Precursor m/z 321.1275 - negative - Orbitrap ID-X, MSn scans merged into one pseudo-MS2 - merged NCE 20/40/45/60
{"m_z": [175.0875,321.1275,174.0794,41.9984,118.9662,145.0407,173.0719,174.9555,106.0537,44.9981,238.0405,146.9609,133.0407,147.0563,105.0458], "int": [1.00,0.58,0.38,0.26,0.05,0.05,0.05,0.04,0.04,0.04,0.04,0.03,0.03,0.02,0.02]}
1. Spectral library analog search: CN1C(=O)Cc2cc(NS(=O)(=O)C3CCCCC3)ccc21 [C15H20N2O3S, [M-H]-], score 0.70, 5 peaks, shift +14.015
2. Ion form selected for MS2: [M-H]-
3. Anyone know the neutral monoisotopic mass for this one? 322.1351
4. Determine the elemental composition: C16H22N2O3S
5. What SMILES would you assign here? O=C1CCCN1c1ccc(NS(=O)(=O)C2CCCCC2)cc1
